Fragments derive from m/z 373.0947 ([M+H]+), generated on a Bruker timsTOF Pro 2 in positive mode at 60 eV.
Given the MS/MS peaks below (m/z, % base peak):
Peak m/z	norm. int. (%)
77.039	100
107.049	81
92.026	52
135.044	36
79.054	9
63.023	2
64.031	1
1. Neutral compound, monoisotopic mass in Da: 372.0868
2. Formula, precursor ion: C15H16F3N4O2S+
3. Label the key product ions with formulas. 135.044 C8H7O2+, 107.049 C7H7O+, 79.054 C6H7+, 77.039 C6H5+
4. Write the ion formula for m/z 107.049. C7H7O+
5. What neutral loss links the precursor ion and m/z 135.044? C7H9F3N4S
6. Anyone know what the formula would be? C15H15F3N4O2S
7. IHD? 9
8. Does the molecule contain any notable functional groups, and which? amide, methoxy, benzene ring, piperazine, trifluoromethyl
9. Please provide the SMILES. COc1cccc(C(=O)N2CCN(c3nc(C(F)(F)F)ns3)CC2)c1
